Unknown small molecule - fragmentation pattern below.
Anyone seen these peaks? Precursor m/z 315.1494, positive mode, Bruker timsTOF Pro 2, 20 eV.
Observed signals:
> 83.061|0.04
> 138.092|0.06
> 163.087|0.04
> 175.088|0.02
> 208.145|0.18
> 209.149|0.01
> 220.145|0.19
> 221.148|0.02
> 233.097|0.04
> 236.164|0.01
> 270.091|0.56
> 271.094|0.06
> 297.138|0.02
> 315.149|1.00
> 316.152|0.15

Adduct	[M+H]+
Formula	C13H22N4O3S
Groups	lactam, sulfonamide, imidazole
Smiles	CCN1C(=O)CCC(CNS(C)(=O)=O)C1c1nccn1C
